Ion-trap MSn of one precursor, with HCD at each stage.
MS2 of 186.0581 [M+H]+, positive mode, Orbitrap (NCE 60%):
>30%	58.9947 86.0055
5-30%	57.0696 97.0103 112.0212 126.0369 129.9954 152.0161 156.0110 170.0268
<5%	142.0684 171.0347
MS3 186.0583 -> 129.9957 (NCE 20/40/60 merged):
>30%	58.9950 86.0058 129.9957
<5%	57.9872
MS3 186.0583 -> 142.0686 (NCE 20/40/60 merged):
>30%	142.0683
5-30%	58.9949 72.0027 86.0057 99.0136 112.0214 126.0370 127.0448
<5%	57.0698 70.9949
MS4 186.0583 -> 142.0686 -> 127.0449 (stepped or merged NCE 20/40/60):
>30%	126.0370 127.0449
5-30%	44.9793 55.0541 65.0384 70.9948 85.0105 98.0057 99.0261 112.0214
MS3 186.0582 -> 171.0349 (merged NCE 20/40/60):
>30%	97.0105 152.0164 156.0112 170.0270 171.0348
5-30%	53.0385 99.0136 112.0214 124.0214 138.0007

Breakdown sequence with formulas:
C8H12NO2S+ -(C4H8)-> C4H4NO2S+
C8H12NO2S+ -(CO2)-> C7H12NS+ -(CH3)-> C6H9NS+
C8H12NO2S+ -(CH3)-> C7H9NO2S+
Elemental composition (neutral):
C8H11NO2S
SMILES:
CC(C)(C)c1ncsc1C(=O)O
Compound:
4-tert-butyl-1,3-thiazole-5-carboxylic acid
